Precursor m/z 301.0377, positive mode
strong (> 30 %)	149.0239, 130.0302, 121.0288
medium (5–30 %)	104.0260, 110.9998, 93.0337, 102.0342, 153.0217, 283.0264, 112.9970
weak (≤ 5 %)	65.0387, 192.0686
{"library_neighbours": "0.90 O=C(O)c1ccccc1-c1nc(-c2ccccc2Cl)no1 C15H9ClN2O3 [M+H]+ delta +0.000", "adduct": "[M+H]+", "candidate_formulas": "C15H9ClN2O3 (+0.8 ppm), C10H10Cl2N6O (+3.7 ppm), C15H12Cl2F2 (+6.7 ppm), C10H9FN4O4S (-8.1 ppm); 70 CHNOPSFCl formulas within 10 ppm", "formula": "C15H9ClN2O3", "smiles": "c1(-c2ccccc2C(=O)O)nc(-c2ccc(Cl)cc2)no1", "instrument": "Bruker timsTOF Pro 2", "collision_energy": "40 eV", "ccs": "162.0"}
